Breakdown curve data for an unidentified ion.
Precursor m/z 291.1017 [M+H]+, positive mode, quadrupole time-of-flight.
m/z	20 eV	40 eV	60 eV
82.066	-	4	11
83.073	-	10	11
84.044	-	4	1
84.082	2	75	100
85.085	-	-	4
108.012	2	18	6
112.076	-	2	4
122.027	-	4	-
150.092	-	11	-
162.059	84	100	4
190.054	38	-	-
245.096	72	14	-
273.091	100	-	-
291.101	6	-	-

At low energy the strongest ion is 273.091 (C11H17N2O4S+), but at high energy 84.082 (C5H10N+) outgrows it.
Q: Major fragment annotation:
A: 273.091 C11H17N2O4S+, 245.096 C10H17N2O3S+, 190.054 C7H12NO3S+, 162.059 C6H12NO2S+, 150.092 C9H12NO+, 108.012 C2H6NO2S+, 84.082 C5H10N+, 83.073 C5H9N+
Q: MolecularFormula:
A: C11H18N2O5S
Q: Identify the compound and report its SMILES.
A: CS(=O)(=O)N1CCCC(C(=O)NC2(C(=O)O)CC2)C1
Q: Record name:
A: 1-(1-methanesulfonylpiperidine-3-amido)cyclopropane-1-carboxylic acid
